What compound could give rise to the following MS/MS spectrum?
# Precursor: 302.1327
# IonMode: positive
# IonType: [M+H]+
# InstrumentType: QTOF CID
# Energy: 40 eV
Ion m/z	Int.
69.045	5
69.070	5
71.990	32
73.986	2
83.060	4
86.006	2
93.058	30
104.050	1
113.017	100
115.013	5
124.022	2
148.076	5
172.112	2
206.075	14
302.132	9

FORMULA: C16H19N3OS
SMILES: Cn1ccnc1Sc1ccc(NC(=O)C2CCCC2)cc1
NAME: N-{4-[(1-methyl-1H-imidazol-2-yl)sulfanyl]phenyl}cyclopentanecarboxamide
